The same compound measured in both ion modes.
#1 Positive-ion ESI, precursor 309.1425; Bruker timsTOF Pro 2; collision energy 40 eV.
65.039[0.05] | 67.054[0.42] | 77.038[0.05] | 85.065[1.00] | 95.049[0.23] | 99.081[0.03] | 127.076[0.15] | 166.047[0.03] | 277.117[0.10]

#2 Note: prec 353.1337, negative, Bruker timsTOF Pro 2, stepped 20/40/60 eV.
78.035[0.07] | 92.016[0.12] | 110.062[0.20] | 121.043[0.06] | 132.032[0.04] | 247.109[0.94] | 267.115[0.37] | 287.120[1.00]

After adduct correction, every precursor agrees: 308.1352 from 309.1425 as [M+H]+, 308.1355 from 353.1337 as [M+HCOO]-.
1. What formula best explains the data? C13H19F3N2O3
2. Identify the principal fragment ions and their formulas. from the [M+H]+ precursor, 277.117 C12H16F3N2O2+; 127.076 C7H11O2+; 95.049 C6H7O+; 85.065 C5H9O+; 67.054 C5H7+
3. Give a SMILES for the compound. C(N)(=O)C1CN(C(=O)C2(CCOC)CC2)CC1C(F)(F)F
4. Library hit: (3S,4S)-1-[1-(2-methoxyethyl)cyclopropanecarbonyl]-4-(trifluoromethyl)pyrrolidine-3-carboxamide
